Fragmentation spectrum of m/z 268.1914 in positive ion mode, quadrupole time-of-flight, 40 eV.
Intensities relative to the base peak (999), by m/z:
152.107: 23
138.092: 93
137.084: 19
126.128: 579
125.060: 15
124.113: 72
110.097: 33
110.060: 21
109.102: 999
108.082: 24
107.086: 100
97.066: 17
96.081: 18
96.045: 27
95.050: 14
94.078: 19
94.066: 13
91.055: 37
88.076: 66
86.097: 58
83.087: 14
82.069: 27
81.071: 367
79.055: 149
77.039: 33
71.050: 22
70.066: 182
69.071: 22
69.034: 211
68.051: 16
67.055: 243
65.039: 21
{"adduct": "[M+H]+", "formula": "C15H25NO3", "name": "rac-(2R,3S)-2-ethenyl-N-(2,2,5,5-tetramethyloxolan-3-yl)oxolane-3-carboxamide", "smiles": "C=CC1OCCC1C(=O)NC1CC(C)(C)OC1(C)C"}
